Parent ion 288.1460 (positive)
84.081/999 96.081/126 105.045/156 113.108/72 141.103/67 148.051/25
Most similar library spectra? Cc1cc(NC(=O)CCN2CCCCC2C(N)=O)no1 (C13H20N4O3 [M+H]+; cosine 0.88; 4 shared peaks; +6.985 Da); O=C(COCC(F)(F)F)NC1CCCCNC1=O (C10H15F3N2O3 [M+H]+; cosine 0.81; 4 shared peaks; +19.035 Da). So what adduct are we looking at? [M+H]+. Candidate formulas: C14H17N5O2 (+1.7 ppm), C11H18FN5O3 (-2.2 ppm), C11H21ClF3N3 (+3.9 ppm), C9H18ClN9 (+4.7 ppm); 18 CHNOPSFCl formulas within 10 ppm. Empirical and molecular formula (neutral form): C14H17N5O2. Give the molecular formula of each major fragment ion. 113.108 C6H13N2+, 96.081 C6H10N+, 84.081 C5H10N+. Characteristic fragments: 84.081 = tetrahydropyridinium (piperidine type). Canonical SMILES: NC(=O)C1CCCCN1Cc1nc(-c2cccnc2)no1. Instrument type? Bruker timsTOF Pro 2. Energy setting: 40 eV. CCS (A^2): 170.0.
